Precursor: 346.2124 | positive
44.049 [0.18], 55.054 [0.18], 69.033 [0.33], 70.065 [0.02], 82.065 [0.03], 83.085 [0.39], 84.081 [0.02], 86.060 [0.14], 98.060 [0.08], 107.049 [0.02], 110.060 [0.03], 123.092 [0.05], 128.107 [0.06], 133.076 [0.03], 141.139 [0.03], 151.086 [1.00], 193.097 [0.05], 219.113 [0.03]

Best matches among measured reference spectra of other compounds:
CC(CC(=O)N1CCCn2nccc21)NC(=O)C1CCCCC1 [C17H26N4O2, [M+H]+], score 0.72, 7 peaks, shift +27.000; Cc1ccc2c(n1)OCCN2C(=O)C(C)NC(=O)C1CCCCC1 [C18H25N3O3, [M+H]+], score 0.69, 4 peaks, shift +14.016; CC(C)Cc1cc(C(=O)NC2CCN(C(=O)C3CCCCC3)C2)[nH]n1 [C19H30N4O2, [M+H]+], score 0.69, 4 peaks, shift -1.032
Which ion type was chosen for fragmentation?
[M+H]+
Possible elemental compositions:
C19H27N3O3 (-0.3 ppm), C15H31F3NO2P (+1.9 ppm), C14H27F4N3O2 (+3.4 ppm), C16H28FN3O4 (-3.7 ppm), C19H30ClF2N (+4.7 ppm); 15 CHNOPSFCl formulas within 5 ppm
Elemental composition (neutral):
C19H27N3O3
Give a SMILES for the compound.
Cc1cnc2c(c1)N(C(=O)CC(C)NC(=O)C1CCCCC1)CCO2
Instrument:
Orbitrap ID-X
Which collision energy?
NCE 60
